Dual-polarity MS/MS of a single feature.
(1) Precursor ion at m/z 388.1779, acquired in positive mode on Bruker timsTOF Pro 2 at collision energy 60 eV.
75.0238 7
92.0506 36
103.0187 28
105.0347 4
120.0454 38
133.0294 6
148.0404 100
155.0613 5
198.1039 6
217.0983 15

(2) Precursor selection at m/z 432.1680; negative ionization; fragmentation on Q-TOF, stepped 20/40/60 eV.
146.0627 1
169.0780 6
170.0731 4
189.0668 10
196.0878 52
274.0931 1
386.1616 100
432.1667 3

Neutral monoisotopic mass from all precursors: 387.1706 from 388.1779 as [M+H]+; 387.1698 from 432.1680 as [M+HCOO]-.
FORMULA: C22H21N5O2
FRAGMENTS: from the [M+H]+ precursor, 217.0983 C12H13N2O2+, 148.0404 C8H6NO2+, 120.0454 C7H6NO+, 103.0187 C7H3O+, 92.0506 C6H6N+
SMILES: NC(=O)c1cccc(C(=O)N2CCN(c3ccnc(-c4ccccc4)n3)CC2)c1
